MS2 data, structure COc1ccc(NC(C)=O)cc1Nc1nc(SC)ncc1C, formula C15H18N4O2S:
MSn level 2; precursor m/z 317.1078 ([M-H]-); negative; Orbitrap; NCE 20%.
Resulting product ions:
(44.998 25),(130.032 4),(158.071 4),(170.063 3),(239.092 4) C13H11N4O-,(287.059 11) C13H11N4O2S-,(301.077 3) C14H13N4O2S-,(302.083 33) C14H14N4O2S-,(317.106 100) C15H17N4O2S-
